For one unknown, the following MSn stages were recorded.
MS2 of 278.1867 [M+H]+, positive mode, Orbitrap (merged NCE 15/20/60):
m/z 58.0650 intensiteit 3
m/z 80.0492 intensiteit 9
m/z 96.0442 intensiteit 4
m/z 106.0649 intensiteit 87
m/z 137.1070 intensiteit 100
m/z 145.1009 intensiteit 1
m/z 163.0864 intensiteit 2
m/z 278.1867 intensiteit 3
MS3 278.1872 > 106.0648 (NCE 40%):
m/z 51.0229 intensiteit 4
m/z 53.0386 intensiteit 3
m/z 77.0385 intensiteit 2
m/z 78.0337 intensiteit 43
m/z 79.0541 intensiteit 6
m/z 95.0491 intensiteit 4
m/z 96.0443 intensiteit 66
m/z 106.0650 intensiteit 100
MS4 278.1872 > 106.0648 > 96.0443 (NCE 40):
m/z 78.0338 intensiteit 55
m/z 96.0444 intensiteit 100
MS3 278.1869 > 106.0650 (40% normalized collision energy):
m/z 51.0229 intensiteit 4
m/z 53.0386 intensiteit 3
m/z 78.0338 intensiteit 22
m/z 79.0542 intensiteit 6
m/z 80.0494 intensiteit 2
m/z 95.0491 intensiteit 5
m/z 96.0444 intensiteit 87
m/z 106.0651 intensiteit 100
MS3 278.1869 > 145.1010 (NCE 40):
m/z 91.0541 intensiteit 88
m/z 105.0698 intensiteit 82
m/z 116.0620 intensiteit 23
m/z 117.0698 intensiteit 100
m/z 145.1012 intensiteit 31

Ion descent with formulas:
C15H24N3O2+ -(C8H16N2O2)-> C7H8N+
C15H24N3O2+ -(C8H16N2O2)-> C7H8N+
FORMULA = C15H23N3O2
SMILES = CC(c1ccccn1)N(C)C(=O)NCC1CCOCC1
